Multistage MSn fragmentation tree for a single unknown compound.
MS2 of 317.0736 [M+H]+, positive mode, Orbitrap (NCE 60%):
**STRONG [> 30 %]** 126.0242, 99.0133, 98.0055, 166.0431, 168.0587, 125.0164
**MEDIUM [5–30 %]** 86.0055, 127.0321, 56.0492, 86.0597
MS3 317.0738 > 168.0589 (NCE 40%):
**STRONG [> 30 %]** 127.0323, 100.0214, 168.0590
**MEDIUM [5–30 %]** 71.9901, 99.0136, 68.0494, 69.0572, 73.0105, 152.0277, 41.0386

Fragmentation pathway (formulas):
C11H17N4O3S2+ -(C4H7NO3S)-> C7H10N3S+
- Formula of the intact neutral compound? C11H16N4O3S2
- Proposed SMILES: CCc1nc2sc(C)nn2c1S(=O)(=O)N1CCOCC1
- Identify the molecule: 4-({6-ETHYL-2-METHYLIMIDAZO[2,1-B][1,3,4]THIADIAZOL-5-YL}SULFONYL)MORPHOLINE
